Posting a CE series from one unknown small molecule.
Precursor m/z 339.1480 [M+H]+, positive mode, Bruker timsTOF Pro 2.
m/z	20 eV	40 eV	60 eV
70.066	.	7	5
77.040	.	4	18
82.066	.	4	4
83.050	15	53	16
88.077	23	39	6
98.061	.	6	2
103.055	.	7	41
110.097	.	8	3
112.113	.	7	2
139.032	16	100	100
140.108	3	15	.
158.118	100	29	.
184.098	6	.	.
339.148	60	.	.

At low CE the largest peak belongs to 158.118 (C8H16NO2+); by high CE, 139.032 (C8H8Cl+) is largest.
fragments: 158.118 C8H16NO2+, 140.108 C8H14NO+, 139.032 C8H8Cl+, 103.055 C8H7+, 88.077 C4H10NO+, 83.050 C5H7O+, 77.040 C6H5+
formula: C17H23ClN2O3
smiles: c1(Cl)ccc(C)c(CNC(=O)N2CC(C)OC3(CCOC3)C2)c1
name: N-[(5-chloro-2-methylphenyl)methyl]-7-methyl-2,6-dioxa-9-azaspiro[4.5]decane-9-carboxamide
